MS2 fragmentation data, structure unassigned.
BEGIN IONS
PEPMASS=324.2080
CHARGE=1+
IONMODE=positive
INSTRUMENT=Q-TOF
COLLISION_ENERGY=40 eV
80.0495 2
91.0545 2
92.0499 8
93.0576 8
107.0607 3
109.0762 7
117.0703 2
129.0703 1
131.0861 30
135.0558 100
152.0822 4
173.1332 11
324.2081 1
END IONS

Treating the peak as [M+H]+ leaves a neutral of 324.2080 - 1.0073 = 323.2007 Da.
The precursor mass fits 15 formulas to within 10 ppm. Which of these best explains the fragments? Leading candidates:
C17H26FN3O2 -0.6 ppm, 100%
C18H30NO2P -2.1 ppm, 36%
C20H25N3O +3.0 ppm, 100%
C17H29N3OS -7.5 ppm, 100%
C13H22FN9 +7.7 ppm, 41%
Parsimony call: C20H25N3O (+3.0 ppm, RDBE 10) beats C17H26FN3O2, which covers the fragments equally but needs more heteroatom kinds.
Diagnostic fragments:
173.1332 C13H17+, loss of C7H9N3O
152.0822 C7H10N3O+, loss of C13H16
135.0558 C7H7N2O+, loss of C13H19N
131.0861 C10H11+, loss of C10H15N3O
109.0762 C6H9N2+, loss of C14H17NO
93.0576 C6H7N+, loss of C14H19N2O
92.0499 C6H6N+, loss of C14H20N2O
Answer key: 3-[(1R)-7-(propan-2-yl)-1,2,3,4-tetrahydronaphthalen-1-yl]-1-[(pyridin-3-yl)methyl]urea (C20H25N3O); SMILES c1cc2c(cc1C(C)C)C(NC(=O)NCc1cccnc1)CCC2
